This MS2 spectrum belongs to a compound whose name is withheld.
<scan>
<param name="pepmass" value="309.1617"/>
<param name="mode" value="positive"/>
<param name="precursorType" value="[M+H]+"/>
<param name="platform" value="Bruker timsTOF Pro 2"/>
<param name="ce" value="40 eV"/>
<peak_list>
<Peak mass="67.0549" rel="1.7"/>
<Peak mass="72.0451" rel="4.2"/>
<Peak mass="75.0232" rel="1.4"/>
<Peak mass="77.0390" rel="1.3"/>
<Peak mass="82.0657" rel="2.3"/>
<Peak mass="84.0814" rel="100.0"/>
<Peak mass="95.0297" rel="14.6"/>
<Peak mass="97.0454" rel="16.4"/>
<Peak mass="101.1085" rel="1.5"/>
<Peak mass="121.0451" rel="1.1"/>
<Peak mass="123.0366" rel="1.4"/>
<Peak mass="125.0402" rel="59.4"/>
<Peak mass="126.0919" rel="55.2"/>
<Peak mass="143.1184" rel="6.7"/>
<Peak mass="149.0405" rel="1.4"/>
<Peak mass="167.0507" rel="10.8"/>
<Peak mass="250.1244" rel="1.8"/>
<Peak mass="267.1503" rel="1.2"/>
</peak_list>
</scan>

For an [M+H]+ ion, the uncharged species has mass 309.1617 - 1.0073 = 308.1544 Da.
Formula: C16H21FN2O3, +2.6 ppm, RDBE 7 (one of 28 candidates at 10 ppm).
Consistent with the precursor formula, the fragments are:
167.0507 C9H8FO2+, loss of C7H14N2O
143.1184 C7H15N2O+, loss of C9H7FO2
126.0919 C7H12NO+, loss of C9H10FNO2
125.0402 C7H6FO+, loss of C9H16N2O2
97.0454 C6H6F+, loss of C10H16N2O3
95.0297 C6H4F+, loss of C10H18N2O3
84.0814 C5H10N+, loss of C11H12FNO3; tetrahydropyridinium (piperidine type)
72.0451 C3H6NO+, loss of C13H16FNO2
Everything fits N-(1-acetylpiperidin-4-yl)-3-(4-fluorophenoxy)propanamide, C16H21FN2O3, SMILES CC(=O)N1CCC(NC(=O)CCOc2ccc(F)cc2)CC1.
